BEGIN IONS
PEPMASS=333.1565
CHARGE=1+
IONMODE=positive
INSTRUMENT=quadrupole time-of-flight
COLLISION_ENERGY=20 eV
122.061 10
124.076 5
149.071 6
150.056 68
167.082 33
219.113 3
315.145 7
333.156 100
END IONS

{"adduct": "[M+H]+", "neutral_mass": "332.1485", "formula": "C16H20N4O4", "fragments": "315.145 C16H19N4O3+; 167.082 C8H11N2O2+; 150.056 C8H8NO2+; 149.071 C8H9N2O+; 122.061 C7H8NO+", "rdbe": "9", "smiles": "Cc1nc(C2CC2)oc1C(=O)NC1COCC1Oc1cnn(C)c1"}
